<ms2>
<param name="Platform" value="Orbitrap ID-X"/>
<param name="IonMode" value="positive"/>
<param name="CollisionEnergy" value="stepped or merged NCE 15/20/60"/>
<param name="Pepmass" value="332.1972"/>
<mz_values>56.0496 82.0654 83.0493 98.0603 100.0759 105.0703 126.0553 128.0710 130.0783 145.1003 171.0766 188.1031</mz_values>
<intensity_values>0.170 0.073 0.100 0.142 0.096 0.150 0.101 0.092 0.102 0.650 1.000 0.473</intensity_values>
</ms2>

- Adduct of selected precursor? [M+H]+
- From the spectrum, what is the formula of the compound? C18H25N3O3
- Tentative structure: Cc1ccc2c(c1)C(NC(=O)NCC1CCC(C(N)=O)O1)C(C)C2
